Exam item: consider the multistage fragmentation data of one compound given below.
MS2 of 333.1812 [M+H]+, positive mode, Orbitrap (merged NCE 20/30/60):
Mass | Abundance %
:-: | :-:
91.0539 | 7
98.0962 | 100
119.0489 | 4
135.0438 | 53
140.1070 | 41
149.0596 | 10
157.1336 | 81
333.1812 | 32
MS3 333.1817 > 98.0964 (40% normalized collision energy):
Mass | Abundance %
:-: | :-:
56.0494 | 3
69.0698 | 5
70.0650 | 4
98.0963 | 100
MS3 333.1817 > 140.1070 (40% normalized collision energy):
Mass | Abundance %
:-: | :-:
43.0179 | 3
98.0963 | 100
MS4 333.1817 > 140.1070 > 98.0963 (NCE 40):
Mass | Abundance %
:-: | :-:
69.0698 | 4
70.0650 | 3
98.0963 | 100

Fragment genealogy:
C18H25N2O4+ -(C12H13NO4)-> C6H12N+
C18H25N2O4+ -(C10H11NO3)-> C8H14NO+ -(C2H2O)-> C6H12N+
Which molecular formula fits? C18H24N2O4
Structure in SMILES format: CC(=O)N1CCC(CNC(=O)CCc2cccc3c2OCO3)CC1
